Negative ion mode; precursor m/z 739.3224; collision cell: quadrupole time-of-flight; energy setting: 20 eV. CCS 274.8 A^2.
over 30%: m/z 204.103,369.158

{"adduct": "[2M-H]-", "formula": "C19H22N4O4", "smiles": "COCc1cc(NC(=O)N2CCC(c3ccccc3C(=O)O)CC2)ncn1"}
